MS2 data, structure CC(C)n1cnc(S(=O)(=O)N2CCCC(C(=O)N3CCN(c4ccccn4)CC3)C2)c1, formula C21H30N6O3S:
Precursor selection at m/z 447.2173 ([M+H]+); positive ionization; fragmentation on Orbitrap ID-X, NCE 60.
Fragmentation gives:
strong (>30%): 191.0485 [C6H11N2O3S+]
medium (5-30%): 70.0648 [C4H8N+] 121.0757 [C7H9N2+] 149.0014 164.1181 [C9H14N3+]
weak (<5%): 43.0542 [C3H7+] 69.0444 [C3H5N2+] 87.0008 [C2H3N2S+] 109.0757 [C6H9N2+] 110.0598 [C6H8NO+] 111.0913 [C6H11N2+] 112.0754 [C6H10NO+] 114.9957 [C3H3N2OS+] 147.0914 [C9H11N2+] 157.0428 [C6H9N2OS+] 173.0378 [C6H9N2O2S+] 178.0975 [C9H12N3O+] 220.1447 [C12H18N3O+] 284.1071
